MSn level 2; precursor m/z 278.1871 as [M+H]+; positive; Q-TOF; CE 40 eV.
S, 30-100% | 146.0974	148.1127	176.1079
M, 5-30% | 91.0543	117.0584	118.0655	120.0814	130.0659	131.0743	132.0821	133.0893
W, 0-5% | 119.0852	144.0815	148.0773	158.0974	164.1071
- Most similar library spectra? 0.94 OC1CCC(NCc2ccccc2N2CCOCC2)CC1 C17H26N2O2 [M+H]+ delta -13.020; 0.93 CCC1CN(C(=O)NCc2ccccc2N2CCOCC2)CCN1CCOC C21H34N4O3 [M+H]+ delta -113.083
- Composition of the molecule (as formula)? C15H23N3O2
- Which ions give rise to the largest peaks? 176.1079 C11H14NO+, 148.1127 C10H14N+, 146.0974 C10H12N+
- Informative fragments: 91.0543 = benzyl/tropylium
- Annotated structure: CC(N)C(=O)N(C)Cc1ccccc1N1CCOCC1
